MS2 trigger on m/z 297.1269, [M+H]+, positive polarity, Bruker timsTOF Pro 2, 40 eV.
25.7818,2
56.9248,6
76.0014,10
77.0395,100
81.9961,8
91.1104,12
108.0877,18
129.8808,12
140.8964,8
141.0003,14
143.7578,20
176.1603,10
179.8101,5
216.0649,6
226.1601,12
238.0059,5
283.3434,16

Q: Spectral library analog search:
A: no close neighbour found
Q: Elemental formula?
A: C14H20N2O3S
Q: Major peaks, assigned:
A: 141.0003 C6H5O2S+, 77.0395 C6H5+
Q: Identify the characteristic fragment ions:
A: 77.0395 = phenyl
Q: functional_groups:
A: amide; sulfonamide; benzene ring
Q: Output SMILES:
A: C(=O)(NC(C)(C)C)C1CCN1S(=O)(=O)c1ccccc1
Q: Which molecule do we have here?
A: 1-(benzenesulfonyl)-N-tert-butylazetidine-2-carboxamide
